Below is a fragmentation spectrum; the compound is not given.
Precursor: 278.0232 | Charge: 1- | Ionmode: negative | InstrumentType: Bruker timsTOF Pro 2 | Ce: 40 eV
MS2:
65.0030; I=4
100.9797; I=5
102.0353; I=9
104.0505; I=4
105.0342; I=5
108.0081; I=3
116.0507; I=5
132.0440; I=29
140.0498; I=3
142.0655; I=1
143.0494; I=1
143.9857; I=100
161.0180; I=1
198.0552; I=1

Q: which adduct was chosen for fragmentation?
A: [M-H]-
Q: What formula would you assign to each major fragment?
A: 143.9857 C5H3ClNO2-, 132.0440 C8H6NO-, 116.0507 C8H6N-, 105.0342 C7H5O-, 102.0353 C7H4N-
Q: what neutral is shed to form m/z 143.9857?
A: C8H6O2
Q: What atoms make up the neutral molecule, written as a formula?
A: C13H10ClNO4
Q: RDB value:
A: 9
Q: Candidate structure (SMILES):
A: O=C(O)c1cccc(CNC(=O)c2ccc(Cl)o2)c1
